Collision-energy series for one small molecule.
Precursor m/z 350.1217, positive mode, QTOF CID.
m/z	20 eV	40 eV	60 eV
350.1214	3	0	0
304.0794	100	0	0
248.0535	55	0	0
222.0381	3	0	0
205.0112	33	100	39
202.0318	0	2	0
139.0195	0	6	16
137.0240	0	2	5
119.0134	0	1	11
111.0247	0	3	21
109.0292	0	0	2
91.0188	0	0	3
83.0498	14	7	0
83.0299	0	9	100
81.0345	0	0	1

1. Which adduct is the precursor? [M+H]+
2. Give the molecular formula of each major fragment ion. 304.0794 C13H13F3NO4+; 248.0535 C10H9F3NO3+; 205.0112 C8H4F3O3+; 139.0195 C7H4FO2+; 83.0498 C5H7O+
3. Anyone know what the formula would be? C15H18F3NO5
4. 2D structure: CCOC(=O)C(C)C(C)NC(=O)c1cccc(O)c1OC(F)(F)F
